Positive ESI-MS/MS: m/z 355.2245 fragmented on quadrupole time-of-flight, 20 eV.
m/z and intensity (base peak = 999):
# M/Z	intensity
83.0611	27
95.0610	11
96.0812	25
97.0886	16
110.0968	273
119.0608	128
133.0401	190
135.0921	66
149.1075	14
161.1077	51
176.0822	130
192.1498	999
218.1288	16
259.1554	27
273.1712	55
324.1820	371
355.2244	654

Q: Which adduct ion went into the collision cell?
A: [M+H]+
Q: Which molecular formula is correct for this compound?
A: C19H26N6O
Q: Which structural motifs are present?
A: amide, tertiary amine, nitrile, piperidine, pyrazole
Q: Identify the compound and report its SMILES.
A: CN(CC1CCCN(C)C1c1ccnn1C)C(=O)c1cc(C#N)cn1C
